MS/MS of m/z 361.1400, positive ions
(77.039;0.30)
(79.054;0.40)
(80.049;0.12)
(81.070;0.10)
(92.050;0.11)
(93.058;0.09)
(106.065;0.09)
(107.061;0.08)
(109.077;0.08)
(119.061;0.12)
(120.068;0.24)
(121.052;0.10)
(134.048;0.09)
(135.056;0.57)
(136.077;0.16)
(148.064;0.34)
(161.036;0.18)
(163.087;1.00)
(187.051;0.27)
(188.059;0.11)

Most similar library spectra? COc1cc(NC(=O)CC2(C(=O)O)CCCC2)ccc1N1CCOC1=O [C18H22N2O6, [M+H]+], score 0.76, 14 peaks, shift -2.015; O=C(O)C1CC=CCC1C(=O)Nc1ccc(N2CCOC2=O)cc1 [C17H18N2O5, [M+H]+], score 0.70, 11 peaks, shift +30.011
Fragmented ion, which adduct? [M+H]+
Predicted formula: C18H20N2O6
Substructure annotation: carboxylic acid, amide, methoxy, carbamate, benzene ring
Canonical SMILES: COc1cc(NC(=O)C2CC=CCC2C(=O)O)ccc1N1CCOC1=O
MS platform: Bruker timsTOF Pro 2
Which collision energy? 60 eV
Collision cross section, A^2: 189.5
